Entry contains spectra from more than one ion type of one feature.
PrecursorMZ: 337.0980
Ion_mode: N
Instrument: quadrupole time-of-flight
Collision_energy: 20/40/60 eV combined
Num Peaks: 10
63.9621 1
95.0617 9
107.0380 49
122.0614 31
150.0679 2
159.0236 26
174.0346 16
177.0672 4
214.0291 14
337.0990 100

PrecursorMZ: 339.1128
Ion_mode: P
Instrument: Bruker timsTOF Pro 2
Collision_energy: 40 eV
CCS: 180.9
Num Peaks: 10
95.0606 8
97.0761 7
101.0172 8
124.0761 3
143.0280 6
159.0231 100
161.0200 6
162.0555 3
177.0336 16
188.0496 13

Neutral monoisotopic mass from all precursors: 338.1053 from 337.0980 as [M-H]-, 338.1055 from 339.1128 as [M+H]+.
Formula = C14H18N4O4S
Fragments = from the [M-H]- precursor, 214.0291 C7H8N3O3S-, 177.0672 C9H9N2O2-, 159.0236 C5H7N2O2S-, 122.0614 C7H8NO-, 95.0617 C5H7N2-
Smiles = COc1cccc(NC(=O)CNS(=O)(=O)c2cn(C)c(C)n2)c1
